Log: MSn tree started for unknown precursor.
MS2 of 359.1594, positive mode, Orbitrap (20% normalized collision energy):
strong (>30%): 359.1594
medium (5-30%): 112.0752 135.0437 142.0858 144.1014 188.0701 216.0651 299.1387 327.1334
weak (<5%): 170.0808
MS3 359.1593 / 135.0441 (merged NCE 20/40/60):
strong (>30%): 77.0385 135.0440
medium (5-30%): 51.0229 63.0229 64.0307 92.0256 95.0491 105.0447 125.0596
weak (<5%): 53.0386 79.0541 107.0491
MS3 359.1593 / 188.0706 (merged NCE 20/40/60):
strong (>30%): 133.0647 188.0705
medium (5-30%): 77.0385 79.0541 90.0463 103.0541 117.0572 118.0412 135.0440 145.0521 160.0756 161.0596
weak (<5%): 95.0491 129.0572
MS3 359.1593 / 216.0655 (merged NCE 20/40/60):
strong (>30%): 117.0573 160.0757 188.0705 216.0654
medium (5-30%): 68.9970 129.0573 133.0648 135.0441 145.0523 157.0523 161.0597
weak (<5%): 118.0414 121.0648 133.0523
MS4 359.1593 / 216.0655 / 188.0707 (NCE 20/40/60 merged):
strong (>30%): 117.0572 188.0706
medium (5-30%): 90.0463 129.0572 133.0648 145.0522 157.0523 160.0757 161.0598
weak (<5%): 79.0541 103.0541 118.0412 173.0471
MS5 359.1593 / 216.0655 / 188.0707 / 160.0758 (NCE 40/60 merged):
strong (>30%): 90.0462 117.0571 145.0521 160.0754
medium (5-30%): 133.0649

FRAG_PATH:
C19H23N2O5+, minus C11H16N2O3 gives C8H7O2+
C19H23N2O5+, minus C8H13NO3 gives C11H10NO2+
C19H23N2O5+, minus C7H13NO2 gives C12H10NO3+, minus CO gives C11H10NO2+, minus CO gives C10H10NO+
Question: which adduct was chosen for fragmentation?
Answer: [M+H]+
Question: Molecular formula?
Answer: C19H22N2O5
Question: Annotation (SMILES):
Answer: COC(=O)C1CCN(C(=O)Cc2cc(-c3ccc(OC)cc3)on2)CC1
